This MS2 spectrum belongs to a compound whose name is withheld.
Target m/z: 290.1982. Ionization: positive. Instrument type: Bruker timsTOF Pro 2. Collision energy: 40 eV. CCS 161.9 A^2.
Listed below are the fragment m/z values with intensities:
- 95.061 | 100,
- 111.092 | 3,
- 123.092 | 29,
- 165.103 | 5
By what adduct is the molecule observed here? [M+H]+. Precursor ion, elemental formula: C15H24N5O+. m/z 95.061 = C5H7N2+. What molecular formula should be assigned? C15H23N5O. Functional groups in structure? amide, pyrazole. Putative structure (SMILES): Cc1nn(C)c(C)c1CCC(=O)N(C)Cc1cnn(C)c1.
